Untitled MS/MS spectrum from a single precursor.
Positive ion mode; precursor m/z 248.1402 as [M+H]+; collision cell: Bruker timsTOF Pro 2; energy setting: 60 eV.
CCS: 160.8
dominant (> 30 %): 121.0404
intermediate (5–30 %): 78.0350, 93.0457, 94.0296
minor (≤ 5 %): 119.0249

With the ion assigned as [M+H]+, the free molecule has mass 248.1402 - 1.0073 = 247.1329.
Considering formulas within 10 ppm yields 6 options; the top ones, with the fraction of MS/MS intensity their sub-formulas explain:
C10H18FN3O3 -1.2 ppm, 100%
C11H22NO3P -3.3 ppm, 84%
C13H17N3O2 +3.4 ppm, 100%
C12H22ClNO2 -4.0 ppm, 84%
C8H18ClN7 +6.9 ppm, 89%
Parsimony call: C13H17N3O2 (+3.4 ppm, RDBE 7) beats C10H18FN3O3, which covers the fragments equally but needs more heteroatom kinds.
Product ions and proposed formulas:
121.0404 C6H5N2O+, loss of C7H13NO
94.0296 C5H4NO+, loss of C8H14N2O
93.0457 C5H5N2+, loss of C8H13NO2
78.0350 C5H4N+, loss of C8H14N2O2
Cleaved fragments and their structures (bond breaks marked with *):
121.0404 *C(=O)Nc1cccnc1
93.0457 *Nc1cccnc1
78.0350 *c1cccnc1
Everything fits O=C(Nc1cccnc1)N1CCOCC2(CC2)C1, a C13H17N3O2 molecule.
